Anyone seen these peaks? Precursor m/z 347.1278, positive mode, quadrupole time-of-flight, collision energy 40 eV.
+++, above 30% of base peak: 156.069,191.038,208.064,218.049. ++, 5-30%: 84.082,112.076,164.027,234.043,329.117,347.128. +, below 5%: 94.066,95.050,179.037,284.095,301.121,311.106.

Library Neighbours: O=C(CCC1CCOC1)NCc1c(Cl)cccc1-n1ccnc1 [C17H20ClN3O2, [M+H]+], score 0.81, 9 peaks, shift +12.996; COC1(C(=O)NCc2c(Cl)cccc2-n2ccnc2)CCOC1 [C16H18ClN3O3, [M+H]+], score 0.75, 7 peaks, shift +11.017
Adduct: [M+H]+
Candidate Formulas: C17H19ClN4O2 (+2.5 ppm), C13H12F2N10 (-2.7 ppm), C20H15FN4O (-7.1 ppm), C12H21F3N2O4S (+9.0 ppm); 87 CHNOPSFCl formulas within 10 ppm
Formula: C17H19ClN4O2
Fragments: 329.117 C17H18ClN4O+, 234.043 C11H9ClN3O+, 218.049 C11H9ClN3+, 208.064 C10H11ClN3+, 191.038 C10H8ClN2+, 164.027 C9H7ClN+, 156.069 C10H8N2+, 112.076 C6H10NO+
Groups: amide; lactam; benzene ring; imidazole; aryl chloride
Smiles: O=C1CCCCC(C(=O)NCc2c(Cl)cccc2-n2ccnc2)N1
